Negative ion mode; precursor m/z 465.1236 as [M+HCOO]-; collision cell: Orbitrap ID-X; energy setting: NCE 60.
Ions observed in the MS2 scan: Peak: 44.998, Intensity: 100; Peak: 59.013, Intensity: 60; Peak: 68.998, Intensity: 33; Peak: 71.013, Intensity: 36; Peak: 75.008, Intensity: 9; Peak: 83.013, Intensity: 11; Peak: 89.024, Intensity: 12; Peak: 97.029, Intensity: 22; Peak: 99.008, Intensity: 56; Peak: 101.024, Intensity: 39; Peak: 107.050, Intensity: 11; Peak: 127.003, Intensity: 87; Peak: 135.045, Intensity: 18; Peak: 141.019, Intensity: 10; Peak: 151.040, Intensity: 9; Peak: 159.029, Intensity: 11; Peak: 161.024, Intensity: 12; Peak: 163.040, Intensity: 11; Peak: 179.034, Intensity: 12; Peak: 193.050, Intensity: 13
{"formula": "C17H24O12", "smiles": "COC(=O)C1=COC(OC2OC(CO)C(O)C(O)C2O)C2C3(C)OC3C(O)C12O", "name": "Sesamoside", "reported_from": "Sesamum angolense, Phlomoides tuberosa, Phlomoides rotata, Phlomoides younghushandii and others"}
